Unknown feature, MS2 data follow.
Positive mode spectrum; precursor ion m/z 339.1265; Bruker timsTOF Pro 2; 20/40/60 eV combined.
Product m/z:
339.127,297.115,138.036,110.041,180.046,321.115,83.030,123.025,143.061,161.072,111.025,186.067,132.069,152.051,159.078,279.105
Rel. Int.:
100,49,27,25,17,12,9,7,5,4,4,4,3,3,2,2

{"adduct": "[M+H]+", "formula": "C18H15FN4O2", "smiles": "CC(=O)Nc1ccc(F)c(C(=O)Nc2cccc(-c3ncc[nH]3)c2)c1"}
